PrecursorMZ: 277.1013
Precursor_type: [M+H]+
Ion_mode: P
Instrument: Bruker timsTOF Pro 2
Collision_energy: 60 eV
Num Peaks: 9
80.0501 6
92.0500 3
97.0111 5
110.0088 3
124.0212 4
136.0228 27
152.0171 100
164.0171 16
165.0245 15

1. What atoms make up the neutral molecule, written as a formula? C14H16N2O2S
2. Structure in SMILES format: c1(=O)ccn(CC(=O)NCC2CCC2)c2ccsc12
3. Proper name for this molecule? N-(cyclobutylmethyl)-2-{7-oxo-4H,7H-thieno[3,2-b]pyridin-4-yl}acetamide
